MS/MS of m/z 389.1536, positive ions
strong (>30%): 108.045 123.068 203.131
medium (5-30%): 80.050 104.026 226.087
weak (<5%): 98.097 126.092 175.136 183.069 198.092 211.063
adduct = [M+H]+
candidate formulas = C10H20ClF3N10O (+0.3 ppm), C20H24N2O4S (+1.7 ppm), C10H22F2N8O4S (+2.7 ppm), C10H26Cl2N10S (+6.1 ppm); 125 CHNOPSFCl formulas within 10 ppm
formula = C20H24N2O4S
precursor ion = C20H25N2O4S+
fragments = 203.131 C13H17NO+; 123.068 C7H9NO+; 108.045 C6H6NO+
smiles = COc1ccccc1NS(=O)(=O)c1ccc(C(=O)N2CCCCCC2)cc1
instrument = Bruker timsTOF Pro 2
collision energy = 40 eV
ccs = 196.0
